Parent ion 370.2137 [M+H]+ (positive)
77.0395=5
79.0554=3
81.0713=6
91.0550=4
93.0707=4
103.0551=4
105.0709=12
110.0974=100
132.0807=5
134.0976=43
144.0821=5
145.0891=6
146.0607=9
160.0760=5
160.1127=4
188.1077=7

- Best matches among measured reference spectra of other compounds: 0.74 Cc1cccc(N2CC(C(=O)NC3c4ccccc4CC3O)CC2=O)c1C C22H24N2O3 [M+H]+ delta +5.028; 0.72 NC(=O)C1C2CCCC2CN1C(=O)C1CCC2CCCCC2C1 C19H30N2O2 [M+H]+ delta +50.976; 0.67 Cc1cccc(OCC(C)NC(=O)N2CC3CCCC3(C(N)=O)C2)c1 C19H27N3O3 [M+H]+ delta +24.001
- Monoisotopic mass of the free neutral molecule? 369.2052
- Which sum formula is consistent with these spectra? C21H27N3O3
- Label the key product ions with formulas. 134.0976 C9H12N+; 110.0974 C7H12N+; 105.0709 C8H9+
- SMILES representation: Cc1cccc(N2CC(C(=O)N3CC4CCCC4C3C(N)=O)CC2=O)c1C
- Instrument: Bruker timsTOF Pro 2
- Collision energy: 60 eV
- Collision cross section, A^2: 191.9
